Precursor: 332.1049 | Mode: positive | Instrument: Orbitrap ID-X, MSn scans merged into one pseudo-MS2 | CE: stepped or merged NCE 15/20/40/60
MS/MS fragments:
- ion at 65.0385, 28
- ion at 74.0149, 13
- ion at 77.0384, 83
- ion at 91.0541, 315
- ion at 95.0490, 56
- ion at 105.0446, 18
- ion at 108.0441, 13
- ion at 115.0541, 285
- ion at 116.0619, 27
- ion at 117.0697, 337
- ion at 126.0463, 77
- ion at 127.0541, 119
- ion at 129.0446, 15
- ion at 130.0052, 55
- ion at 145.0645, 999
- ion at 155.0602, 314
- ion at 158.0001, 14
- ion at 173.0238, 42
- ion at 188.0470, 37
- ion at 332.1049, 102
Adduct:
[M+H]+
Assigned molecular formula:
C18H18ClNO3
Interpreted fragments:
145.0645 C10H9O+; 117.0697 C9H9+; 91.0541 C7H7+
double_bond_equivalents:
10
Enter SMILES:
COc1cc(NC(=O)C2CC2c2ccccc2)c(OC)cc1Cl
What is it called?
N-(4-chloro-2,5-dimethoxyphenyl)-2-phenylcyclopropanecarboxamide
